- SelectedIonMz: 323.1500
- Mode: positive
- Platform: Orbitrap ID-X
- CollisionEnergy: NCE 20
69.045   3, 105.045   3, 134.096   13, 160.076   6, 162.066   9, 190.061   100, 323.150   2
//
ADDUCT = [M+H]+
CANDIDATE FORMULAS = C18H18N4O2 (-0.8 ppm), C13H19ClN8 (+1.9 ppm), C15H24F2O3S (+4.0 ppm); 20 CHNOPSFCl formulas within 5 ppm
FORMULA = C18H18N4O2
FRAGMENTS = 190.061 C9H8N3O2+; 162.066 C8H8N3O+; 160.076 C10H10NO+; 134.096 C9H12N+; 69.045 C3H5N2+
SMILES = Cc1nc(Cn2cccc2C(=O)N2c3ccccc3CC2C)no1
NAME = 2-METHYL-1-{1-[(5-METHYL-1,2,4-OXADIAZOL-3-YL)METHYL]-1H-PYRROLE-2-CARBONYL}-2,3-DIHYDRO-1H-INDOLE
